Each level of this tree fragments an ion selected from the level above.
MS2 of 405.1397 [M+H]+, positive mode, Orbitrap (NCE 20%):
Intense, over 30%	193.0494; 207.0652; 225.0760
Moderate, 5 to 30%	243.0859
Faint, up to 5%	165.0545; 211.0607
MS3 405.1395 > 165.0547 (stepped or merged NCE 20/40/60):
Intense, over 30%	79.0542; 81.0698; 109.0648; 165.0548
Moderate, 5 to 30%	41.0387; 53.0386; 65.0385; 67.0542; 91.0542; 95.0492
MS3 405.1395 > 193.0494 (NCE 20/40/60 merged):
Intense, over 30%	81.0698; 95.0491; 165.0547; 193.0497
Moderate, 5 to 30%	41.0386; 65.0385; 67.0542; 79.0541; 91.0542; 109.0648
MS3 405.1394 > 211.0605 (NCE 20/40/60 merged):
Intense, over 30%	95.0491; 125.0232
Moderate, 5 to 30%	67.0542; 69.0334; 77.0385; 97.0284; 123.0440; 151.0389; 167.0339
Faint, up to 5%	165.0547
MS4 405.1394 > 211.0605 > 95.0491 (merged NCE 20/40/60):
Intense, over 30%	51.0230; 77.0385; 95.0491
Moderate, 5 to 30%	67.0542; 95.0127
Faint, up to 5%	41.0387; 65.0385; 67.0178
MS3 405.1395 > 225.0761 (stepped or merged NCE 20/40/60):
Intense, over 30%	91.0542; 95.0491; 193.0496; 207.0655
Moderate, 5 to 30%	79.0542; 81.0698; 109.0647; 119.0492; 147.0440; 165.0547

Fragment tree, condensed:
C17H25O11+ -(C8H16O8)-> C9H9O3+
C17H25O11+ -(C7H16O7)-> C10H9O4+
C17H25O11+ -(C7H14O6)-> C10H11O5+ -(C4H4O4)-> C6H7O+
C17H25O11+ -(C6H12O6)-> C11H13O5+
Formula	C17H24O11
Class	Lipids and lipid-like molecules > Prenol lipids > Terpene glycosides
Np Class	Terpenoids > Monoterpenoids > Iridoids monoterpenoids
Smiles	COC(=O)C1=COC(OC2OC(CO)C(O)C(O)C2O)C2C(C)CC(=O)C12O
Name	Hastatoside
